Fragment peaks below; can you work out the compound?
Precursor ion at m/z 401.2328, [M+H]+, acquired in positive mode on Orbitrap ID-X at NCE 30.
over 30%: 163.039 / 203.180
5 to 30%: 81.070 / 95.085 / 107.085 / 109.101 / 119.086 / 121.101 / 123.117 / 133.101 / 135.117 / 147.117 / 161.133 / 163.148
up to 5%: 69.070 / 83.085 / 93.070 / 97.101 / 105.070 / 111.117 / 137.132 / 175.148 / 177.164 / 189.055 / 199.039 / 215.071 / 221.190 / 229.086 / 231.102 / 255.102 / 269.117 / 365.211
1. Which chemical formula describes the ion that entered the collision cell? C24H33O5+
2. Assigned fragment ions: 203.180 C15H23+; 163.039 C9H7O3+; 109.101 C8H13+
3. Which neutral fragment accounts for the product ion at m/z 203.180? C9H10O5
4. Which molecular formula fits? C24H32O5
5. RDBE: 9
6. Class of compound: Phenylpropanoids and polyketides > Coumarins and derivatives
7. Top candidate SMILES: CC1(O)CCC2C(C)(C)C(O)CCC2(C)C1COc1ccc2ccc(=O)oc2c1
8. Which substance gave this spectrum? 7-[(2,6-dihydroxy-2,5,5,8a-tetramethyl-3,4,4a,6,7,8-hexahydro-1H-naphthalen-1-yl)methoxy]chromen-2-one
9. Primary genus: Ferula
